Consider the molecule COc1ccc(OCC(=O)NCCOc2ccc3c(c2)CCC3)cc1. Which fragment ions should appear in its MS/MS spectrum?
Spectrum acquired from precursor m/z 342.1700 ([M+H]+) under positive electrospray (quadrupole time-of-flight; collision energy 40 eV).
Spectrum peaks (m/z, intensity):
peak_mz               Relative intensity    assignment
=================================================================
85.052                57.2                  C4H7NO+
109.065               10.7                  C7H9O+
123.045               32.4                  C7H7O2+
137.060               100.0                 C8H9O2+
147.068               6.9                   C9H9NO+
148.076               4.8                   C9H10NO+
162.093               6.9                   C10H12NO+
163.064               4.7                   C9H9NO2+
193.074               4.8                   C10H11NO3+
208.098               27.5                  C11H14NO3+
CCS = 195.2
